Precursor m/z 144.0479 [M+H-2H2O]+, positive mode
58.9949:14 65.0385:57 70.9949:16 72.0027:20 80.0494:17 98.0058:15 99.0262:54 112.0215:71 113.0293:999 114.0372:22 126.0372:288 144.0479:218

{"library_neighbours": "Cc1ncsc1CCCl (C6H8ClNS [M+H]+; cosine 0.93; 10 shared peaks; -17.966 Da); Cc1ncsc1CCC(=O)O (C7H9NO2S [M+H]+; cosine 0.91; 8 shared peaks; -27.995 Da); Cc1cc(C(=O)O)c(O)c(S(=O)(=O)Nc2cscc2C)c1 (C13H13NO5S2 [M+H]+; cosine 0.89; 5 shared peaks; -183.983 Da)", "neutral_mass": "179.0616", "candidate_formulas": "C4H7F2N5O (-0.6 ppm), C6H13NO3S (+0.8 ppm), C6H11ClFN3 (-4.5 ppm)", "formula": "C6H13NO3S", "neutral_losses": "H2O (water) to 126.0372", "class": "Carboxylic acids and derivatives / Amino acids, peptides, and analogues", "smiles": "NC(CSCCCO)C(=O)O", "name": "Fudosteine", "instrument": "Orbitrap ID-X", "collision_energy": "NCE 45"}
